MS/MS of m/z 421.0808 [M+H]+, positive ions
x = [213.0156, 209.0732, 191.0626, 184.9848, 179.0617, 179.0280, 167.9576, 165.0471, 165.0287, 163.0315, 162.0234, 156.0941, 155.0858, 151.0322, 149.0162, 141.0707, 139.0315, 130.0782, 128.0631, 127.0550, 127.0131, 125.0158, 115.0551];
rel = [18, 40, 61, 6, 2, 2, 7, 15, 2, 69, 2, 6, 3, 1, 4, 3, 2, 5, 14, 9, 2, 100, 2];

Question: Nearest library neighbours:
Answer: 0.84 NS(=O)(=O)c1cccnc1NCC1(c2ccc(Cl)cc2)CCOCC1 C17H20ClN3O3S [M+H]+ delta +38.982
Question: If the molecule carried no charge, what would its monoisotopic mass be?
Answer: 420.0733
Question: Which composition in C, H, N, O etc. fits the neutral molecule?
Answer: C20H21ClN2O2S2
Question: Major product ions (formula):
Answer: 213.0156 C8H9N2OS2+; 209.0732 C12H14ClO+; 191.0626 C12H12Cl+; 163.0315 C10H8Cl+; 125.0158 C7H6Cl+
Question: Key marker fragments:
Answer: 125.0158 = chlorobenzyl
Question: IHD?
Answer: 11
Question: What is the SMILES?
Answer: CCn1c(SC(c2ccc(Cl)cc2)C2CCOCC2)nc2ccsc2c1=O
Question: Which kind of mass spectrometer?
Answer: Bruker timsTOF Pro 2
Question: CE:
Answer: 20/40/60 eV combined
Question: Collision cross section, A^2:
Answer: 197.7
